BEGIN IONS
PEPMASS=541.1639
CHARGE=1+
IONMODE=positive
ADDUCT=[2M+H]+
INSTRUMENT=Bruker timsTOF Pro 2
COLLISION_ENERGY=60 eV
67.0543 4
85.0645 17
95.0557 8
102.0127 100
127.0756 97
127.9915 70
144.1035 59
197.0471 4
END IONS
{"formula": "C10H14N4O3S", "fragments": "144.1035 C7H14NO2+; 127.9915 C3H2N3OS+; 127.0756 C7H11O2+; 102.0127 C2H4N3S+; 85.0645 C5H9O+", "groups": "ester, methoxy, urea", "smiles": "COC(=O)CC1(NC(=O)Nc2nncs2)CCC1"}
